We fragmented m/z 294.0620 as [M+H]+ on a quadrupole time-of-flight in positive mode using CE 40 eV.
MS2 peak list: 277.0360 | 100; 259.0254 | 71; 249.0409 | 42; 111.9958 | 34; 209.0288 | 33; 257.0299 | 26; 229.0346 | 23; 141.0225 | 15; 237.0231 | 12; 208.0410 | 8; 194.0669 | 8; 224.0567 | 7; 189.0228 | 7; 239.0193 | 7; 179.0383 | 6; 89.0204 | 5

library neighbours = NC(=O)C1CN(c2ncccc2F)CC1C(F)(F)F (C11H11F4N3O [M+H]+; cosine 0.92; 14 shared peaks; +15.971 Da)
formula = C11H11ClF3N3O
name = (3S,4S)-1-(5-chloropyridin-2-yl)-4-(trifluoromethyl)pyrrolidine-3-carboxamide
smiles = NC(=O)C1CN(c2ccc(Cl)cn2)CC1C(F)(F)F
